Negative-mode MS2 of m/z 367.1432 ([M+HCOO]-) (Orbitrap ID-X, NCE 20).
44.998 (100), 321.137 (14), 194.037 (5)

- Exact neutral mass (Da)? 322.1448
- Formula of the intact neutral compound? C17H23ClN2O2
- Peak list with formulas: 321.137 C17H22ClN2O2-; 194.037 C10H9ClNO-
- Suggested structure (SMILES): CCC(NC(=O)N1C2CCC1C(CO)C2)c1ccc(Cl)cc1
